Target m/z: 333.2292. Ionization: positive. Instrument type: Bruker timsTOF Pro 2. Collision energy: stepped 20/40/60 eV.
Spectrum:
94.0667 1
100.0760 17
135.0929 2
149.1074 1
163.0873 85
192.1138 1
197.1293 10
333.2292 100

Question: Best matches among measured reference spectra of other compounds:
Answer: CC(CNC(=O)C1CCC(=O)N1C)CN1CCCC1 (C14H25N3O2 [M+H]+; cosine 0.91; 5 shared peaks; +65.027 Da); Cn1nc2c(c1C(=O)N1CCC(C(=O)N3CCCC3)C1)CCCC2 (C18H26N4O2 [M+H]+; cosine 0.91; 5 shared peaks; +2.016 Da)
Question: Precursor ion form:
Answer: [M+H]+
Question: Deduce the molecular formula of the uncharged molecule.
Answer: C18H28N4O2
Question: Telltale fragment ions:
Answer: 100.0760 = methylene-morpholinium
Question: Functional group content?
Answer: amide, tertiary amine, morpholine, pyrrolidine, pyrazole
Question: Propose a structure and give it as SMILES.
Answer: Cn1nc2c(c1C(=O)N1CCC(CN3CCOCC3)C1)CCCC2
Question: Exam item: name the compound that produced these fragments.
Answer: 2-methyl-3-{3-[(morpholin-4-yl)methyl]pyrrolidine-1-carbonyl}-4,5,6,7-tetrahydro-2H-indazole
